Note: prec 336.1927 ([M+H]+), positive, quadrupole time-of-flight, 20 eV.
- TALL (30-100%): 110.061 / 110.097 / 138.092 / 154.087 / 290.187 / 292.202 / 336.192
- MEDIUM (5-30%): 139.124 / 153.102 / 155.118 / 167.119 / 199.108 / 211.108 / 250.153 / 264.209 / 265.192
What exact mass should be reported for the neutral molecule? 335.1845. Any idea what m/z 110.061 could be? C6H8NO+. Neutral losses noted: CO2 (carbon dioxide) to 292.202. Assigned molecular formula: C17H25N3O4. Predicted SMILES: C(C)c1onc(CC)c1CNC(=O)C1CCC(C(=O)O)N1C1CC1. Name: 1-cyclopropyl-5-{[(3,5-diethyl-1,2-oxazol-4-yl)methyl]carbamoyl}pyrrolidine-2-carboxylic acid.
